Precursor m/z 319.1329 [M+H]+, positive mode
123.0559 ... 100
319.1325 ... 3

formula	C16H19ClN4O
fragments	123.0559 C6H7N2O+
smiles	Cc1c(C(=O)N2CCN(c3ccccc3Cl)CC2)cnn1C
instrument	Bruker timsTOF Pro 2
collision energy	20 eV
ccs	176.9
